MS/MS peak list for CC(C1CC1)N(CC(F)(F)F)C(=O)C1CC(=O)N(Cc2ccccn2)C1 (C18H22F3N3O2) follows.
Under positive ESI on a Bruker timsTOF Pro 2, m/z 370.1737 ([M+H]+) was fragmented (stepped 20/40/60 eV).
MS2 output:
92.050 0.215
109.077 0.030
121.077 0.308 [C7H9N2+]
194.043 0.020 [C7H7F3NO2+]
203.082 0.082 [C11H11N2O2+]
302.112 0.414 [C13H15F3N3O2+]
370.175 1.000 [C18H23F3N3O2+]
